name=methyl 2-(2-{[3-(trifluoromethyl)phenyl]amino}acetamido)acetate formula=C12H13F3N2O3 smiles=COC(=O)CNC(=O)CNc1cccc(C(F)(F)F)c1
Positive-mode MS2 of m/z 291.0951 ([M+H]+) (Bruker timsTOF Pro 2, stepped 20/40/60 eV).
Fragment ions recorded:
[90.0559 119] = C3H8NO2+
[105.0581 21]
[127.0364 121]
[145.0270 161] = C7H4F3+
[154.0470 34]
[174.0532 999] = C8H7F3N+
